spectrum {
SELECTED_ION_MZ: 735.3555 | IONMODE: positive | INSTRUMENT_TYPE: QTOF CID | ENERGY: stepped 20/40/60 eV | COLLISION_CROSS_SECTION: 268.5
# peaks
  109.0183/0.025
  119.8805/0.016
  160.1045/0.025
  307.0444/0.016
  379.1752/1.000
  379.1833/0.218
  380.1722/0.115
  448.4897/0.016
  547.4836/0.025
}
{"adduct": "[2M+Na]+", "neutral_mass": "356.1848", "formula": "C19H24N4O3", "fragments": "379.1752 C19H24N4NaO3+", "smiles": "C1CCC(c2noc(CN3CCN(C(=O)c4ccc(O)cc4)CC3)n2)C1"}
